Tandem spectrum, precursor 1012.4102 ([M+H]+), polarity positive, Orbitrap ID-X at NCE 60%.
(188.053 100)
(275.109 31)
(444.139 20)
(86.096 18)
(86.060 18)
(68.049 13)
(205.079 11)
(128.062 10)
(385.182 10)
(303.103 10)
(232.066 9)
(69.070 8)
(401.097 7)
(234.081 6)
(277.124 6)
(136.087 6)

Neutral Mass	1011.4014
Formula	C50H62ClN11O6S2
Fragments	205.079 C11H13N2S+, 188.053 C11H10NS+
Smiles	Cc1nc(Nc2ncc(C(=O)Nc3c(C)cccc3Cl)s2)cc(N2CCN(C(=O)CCCCCCC(=O)NC(C(=O)N3CC(O)CC3C(=O)NCc3ccc(-c4scnc4C)cc3)C(C)(C)C)CC2)n1
